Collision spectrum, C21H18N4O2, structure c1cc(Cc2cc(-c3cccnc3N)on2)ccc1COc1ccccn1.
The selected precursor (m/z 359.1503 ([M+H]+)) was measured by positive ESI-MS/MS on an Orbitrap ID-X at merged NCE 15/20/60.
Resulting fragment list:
# w 0-5%
68.049 [C4H6N+] 80.049 [C5H6N+] 91.054 [C7H7+] 94.029 [C5H4NO+] 96.044 [C5H6NO+] 103.054 [C8H7+] 111.055 130.065 [C9H8N+] 133.040 146.048 [C8H6N2O+] 163.050
# m 5-30%
93.045 [C5H5N2+] 104.062 [C8H8+] 107.060 135.055
# s 30-100%
121.040 264.114 [C16H14N3O+]
